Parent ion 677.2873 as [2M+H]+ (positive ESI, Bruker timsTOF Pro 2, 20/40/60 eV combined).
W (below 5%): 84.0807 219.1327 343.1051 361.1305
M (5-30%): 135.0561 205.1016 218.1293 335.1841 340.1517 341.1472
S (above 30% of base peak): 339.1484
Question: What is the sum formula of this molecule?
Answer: C15H22N4O3S
Question: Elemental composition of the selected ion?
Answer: C30H45N8O6S2+
Question: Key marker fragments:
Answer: 84.0807 = tetrahydropyridinium (piperidine type)
Question: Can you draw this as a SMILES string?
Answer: O=C(c1n[nH]c2c1CCC2)N1CCCC(N2CCCS2(=O)=O)C1
